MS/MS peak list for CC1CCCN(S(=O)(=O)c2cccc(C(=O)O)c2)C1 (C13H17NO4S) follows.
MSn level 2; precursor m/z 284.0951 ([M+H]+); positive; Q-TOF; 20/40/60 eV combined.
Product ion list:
- > 30 %: 84.0808 [C5H10N+] 98.0966 [C6H12N+] 99.1039 [C6H13N+] 284.0955 [C13H18NO4S+]
- 5–30 %: 70.0648 [C4H8N+] 121.0286 [C7H5O2+] 184.9909 [C7H5O4S+] 214.0172 [C8H8NO4S+]
- ≤ 5 %: 65.0385 [C5H5+] 83.0852 [C6H11+]
CCS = 161.2
